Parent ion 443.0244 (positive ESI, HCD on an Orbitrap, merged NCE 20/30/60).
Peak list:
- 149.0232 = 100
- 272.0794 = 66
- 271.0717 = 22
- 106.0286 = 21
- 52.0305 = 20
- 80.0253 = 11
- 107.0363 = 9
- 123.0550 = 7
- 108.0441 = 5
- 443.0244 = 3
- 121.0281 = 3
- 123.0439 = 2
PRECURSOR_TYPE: [M+H]+. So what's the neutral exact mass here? 442.0164. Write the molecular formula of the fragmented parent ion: C20H16BrN2O5+. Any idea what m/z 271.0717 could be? C14H11N2O4+. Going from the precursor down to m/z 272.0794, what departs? C6H4BrO. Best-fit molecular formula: C20H15BrN2O5. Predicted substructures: amide; benzene ring; furan; aryl bromide. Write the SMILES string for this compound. c1cc(C=NNC(=O)c2ccc3c(c2)OCO3)oc1COc1ccc(Br)cc1.
